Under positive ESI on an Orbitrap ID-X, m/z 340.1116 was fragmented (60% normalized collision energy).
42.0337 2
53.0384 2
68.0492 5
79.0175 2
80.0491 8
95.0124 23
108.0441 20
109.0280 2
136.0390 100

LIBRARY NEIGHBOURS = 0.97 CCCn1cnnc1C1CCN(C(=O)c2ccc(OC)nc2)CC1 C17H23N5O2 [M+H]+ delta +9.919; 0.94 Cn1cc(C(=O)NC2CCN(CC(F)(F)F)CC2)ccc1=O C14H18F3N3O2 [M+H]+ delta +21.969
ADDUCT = [M+H]+
FORMULA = C18H17N3O2S
FRAGMENTS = 136.0390 C7H6NO2+, 108.0441 C6H6NO+, 80.0491 C5H6N+, 68.0492 C4H6N+
SMILES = Cc1ccc(-c2nc(NC(=O)c3ccc(=O)n(C)c3)sc2C)cc1
